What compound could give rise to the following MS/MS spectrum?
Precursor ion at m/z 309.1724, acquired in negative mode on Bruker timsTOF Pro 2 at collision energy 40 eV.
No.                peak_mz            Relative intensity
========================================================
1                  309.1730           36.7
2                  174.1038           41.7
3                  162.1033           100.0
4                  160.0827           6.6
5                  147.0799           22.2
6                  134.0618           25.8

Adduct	[M-H]-
Neutral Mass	310.1794
Formula	C18H22N4O
Rdbe	10
Groups	amide, benzene ring, piperidine
Smiles	Cc1cccc(C(=O)N2CCC(c3n[nH]c(C4CC4)n3)CC2)c1
Name	4-(5-cyclopropyl-1H-1,2,4-triazol-3-yl)-1-(3-methylbenzoyl)piperidine
